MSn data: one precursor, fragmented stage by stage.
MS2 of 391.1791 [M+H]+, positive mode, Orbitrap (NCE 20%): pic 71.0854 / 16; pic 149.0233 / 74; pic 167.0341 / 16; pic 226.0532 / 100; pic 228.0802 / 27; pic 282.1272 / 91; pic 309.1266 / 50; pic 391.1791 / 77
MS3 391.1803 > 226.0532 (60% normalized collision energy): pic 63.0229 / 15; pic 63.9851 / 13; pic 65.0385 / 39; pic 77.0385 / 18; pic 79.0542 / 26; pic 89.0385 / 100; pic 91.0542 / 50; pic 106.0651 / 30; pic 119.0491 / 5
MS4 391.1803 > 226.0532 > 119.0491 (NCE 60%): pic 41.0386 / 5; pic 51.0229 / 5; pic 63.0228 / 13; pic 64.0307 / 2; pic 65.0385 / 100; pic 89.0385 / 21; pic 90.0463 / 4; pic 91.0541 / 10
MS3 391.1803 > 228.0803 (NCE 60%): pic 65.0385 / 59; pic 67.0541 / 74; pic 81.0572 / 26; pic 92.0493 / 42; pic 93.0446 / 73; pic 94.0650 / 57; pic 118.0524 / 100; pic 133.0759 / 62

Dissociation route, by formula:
C19H27N4O3S+ -(C9H15N3)-> C10H12NO3S+ -(C2H5NO2S)-> C8H7O+
Question: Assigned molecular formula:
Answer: C19H26N4O3S
Question: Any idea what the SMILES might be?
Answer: CCNS(=O)(=O)c1ccc(C)c(C(=O)N2CCCCC2c2ccnn2C)c1
